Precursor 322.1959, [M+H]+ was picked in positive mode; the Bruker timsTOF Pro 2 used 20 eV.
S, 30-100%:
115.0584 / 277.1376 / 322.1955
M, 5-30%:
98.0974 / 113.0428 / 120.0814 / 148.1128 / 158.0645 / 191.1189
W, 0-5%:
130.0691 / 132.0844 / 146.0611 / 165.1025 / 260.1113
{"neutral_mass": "321.1875", "candidate_formulas": "C17H27N3OS (+3.5 ppm), C13H27N3O6 (-4.2 ppm), C16H29ClFNO2 (+4.8 ppm); 19 CHNOPSFCl formulas within 10 ppm", "formula": "C17H27N3OS", "precursor_ion": "C17H28N3OS+", "fragments": "277.1376 C15H21N2OS+, 191.1189 C11H15N2O+, 115.0584 C6H11S+", "neutral_losses": "C2H7N (dimethylamine or ethylamine) to 277.1376", "smiles": "CN(C)Cc1ccc(CNC(=O)NCC2(C)CCCS2)cc1"}
